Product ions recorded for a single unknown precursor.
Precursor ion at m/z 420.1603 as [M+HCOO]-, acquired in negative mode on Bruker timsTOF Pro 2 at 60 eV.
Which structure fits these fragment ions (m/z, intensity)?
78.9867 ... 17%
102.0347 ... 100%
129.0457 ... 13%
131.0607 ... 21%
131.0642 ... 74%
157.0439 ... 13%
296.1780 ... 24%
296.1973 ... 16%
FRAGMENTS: 296.1780 C18H22N3O-, 157.0439 C6H9N2OS-, 131.0607 C8H7N2-, 102.0347 C7H4N-, 78.9867 CH3O2S-
FORMULA: C19H25N3O3S
GROUPS: amide, aniline nitrogen, nitrile, sulfonamide, benzene ring
SMILES: CC(NC(=O)CN(c1cccc(C#N)c1)S(C)(=O)=O)C1CC2CCC1C2
